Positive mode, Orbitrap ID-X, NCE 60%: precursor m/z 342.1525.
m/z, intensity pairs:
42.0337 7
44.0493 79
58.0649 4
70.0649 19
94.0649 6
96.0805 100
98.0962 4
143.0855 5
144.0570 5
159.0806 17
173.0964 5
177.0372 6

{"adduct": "[M+H]+", "formula": "C20H23NO2S", "smiles": "COc1ccc2c(c1)C(C1CCN(C)CC1)Oc1ccccc1S2"}
